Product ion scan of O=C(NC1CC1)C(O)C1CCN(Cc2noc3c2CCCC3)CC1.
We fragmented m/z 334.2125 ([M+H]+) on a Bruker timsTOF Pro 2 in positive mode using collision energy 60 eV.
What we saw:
mass=70.065, height=0.06 = C4H8N+;
mass=83.049, height=0.12 = C5H7O+;
mass=93.058, height=0.10 = C6H7N+;
mass=96.081, height=0.11 = C6H10N+;
mass=97.065, height=0.13 = C6H9O+;
mass=98.060, height=0.08 = C5H8NO+;
mass=98.097, height=0.52 = C6H12N+;
mass=108.081, height=0.26 = C7H10N+;
mass=122.060, height=0.07 = C7H8NO+;
mass=126.092, height=1.00 = C7H12NO+;
mass=168.103, height=0.15 = C9H14NO2+;
mass=182.118, height=0.06 = C10H16NO2+
Ion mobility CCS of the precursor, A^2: 183.0
